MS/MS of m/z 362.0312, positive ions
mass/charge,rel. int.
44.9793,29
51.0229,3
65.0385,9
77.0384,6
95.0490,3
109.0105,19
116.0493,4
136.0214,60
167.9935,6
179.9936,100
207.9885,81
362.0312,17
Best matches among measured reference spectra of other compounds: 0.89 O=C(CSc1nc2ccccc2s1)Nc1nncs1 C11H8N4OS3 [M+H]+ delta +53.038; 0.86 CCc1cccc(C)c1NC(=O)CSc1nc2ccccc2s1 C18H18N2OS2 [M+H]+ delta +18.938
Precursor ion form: [M+H]+
Elemental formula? C17H12FNO3S2
Functional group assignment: ester; ketone; thioether; benzene ring; thiazole; aryl fluoride
Give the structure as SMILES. O=C(CSc1nc2ccccc2s1)OCC(=O)c1ccc(F)cc1
MS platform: Orbitrap ID-X, MSn scans merged into one pseudo-MS2
CE: merged NCE 20/30/40/60
